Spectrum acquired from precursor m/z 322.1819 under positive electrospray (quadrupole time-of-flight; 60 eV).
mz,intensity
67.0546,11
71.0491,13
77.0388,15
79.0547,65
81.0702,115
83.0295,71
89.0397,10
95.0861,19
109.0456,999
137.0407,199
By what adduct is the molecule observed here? [M+H]+. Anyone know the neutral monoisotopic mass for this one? 321.1740. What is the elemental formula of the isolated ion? C18H25FNO3+. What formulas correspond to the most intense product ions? 137.0407 C8H6FO+, 109.0456 C7H6F+, 81.0702 C6H9+. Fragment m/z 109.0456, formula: C7H6F+. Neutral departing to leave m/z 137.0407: C10H19NO2. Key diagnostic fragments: 109.0456 = fluorobenzyl. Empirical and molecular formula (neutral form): C18H24FNO3. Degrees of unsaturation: 7. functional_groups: amide; benzene ring; aryl fluoride. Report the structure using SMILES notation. CC(C)(CNC(=O)C1Cc2cc(F)ccc2O1)C1CCCCO1. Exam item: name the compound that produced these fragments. 5-fluoro-N-[2-methyl-2-(oxan-2-yl)propyl]-2,3-dihydro-1-benzofuran-2-carboxamide.
